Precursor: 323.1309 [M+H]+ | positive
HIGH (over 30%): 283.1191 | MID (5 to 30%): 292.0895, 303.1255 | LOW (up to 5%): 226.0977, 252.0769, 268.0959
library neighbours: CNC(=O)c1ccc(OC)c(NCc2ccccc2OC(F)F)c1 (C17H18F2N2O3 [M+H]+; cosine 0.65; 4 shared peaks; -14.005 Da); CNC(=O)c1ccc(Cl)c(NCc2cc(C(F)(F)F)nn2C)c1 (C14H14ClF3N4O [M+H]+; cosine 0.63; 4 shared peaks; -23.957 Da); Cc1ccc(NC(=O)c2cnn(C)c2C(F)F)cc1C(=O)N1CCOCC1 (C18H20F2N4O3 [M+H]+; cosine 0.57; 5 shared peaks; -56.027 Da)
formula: C15H16F2N4O2
fragments: 303.1255 C15H16FN4O2+, 292.0895 C14H12F2N3O2+, 283.1191 C15H15N4O2+
smiles: CNC(=O)c1ccc(C)c(NC(=O)c2cn(C)nc2C(F)F)c1
name: 3-(difluoromethyl)-1-methyl-N-[2-methyl-5-(methylcarbamoyl)phenyl]-1H-pyrazole-4-carboxamide
instrument: Orbitrap ID-X
collision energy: NCE 20
